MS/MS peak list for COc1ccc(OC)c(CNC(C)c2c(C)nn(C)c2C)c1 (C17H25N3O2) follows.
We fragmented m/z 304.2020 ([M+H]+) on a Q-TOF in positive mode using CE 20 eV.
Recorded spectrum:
M/Z;height
95.063;0.03
133.103;0.06
137.108;1.00
151.074;0.12
194.119;0.21
304.201;0.36
